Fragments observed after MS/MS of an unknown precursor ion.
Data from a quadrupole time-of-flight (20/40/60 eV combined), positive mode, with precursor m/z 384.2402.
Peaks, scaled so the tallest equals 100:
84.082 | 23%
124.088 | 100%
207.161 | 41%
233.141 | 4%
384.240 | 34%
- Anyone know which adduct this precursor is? [M+H]+
- What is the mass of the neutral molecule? 383.2321
- Formula, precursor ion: C21H30N5O2+
- Annotate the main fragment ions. 233.141 C12H17N4O+, 207.161 C11H19N4+, 124.088 C6H10N3+, 84.082 C5H10N+
- Can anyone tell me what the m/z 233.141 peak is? C12H17N4O+
- Loss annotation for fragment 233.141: C9H13NO
- Which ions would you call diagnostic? 84.082 = tetrahydropyridinium (piperidine type)
- Molecular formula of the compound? C21H29N5O2
- In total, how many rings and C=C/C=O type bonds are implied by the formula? 10
- What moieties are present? urea, benzene ring, piperidine
- Structure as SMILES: N(Cc1ccccc1OCC)C(=O)N1CCCCC1c1nnc2n1CCCC2
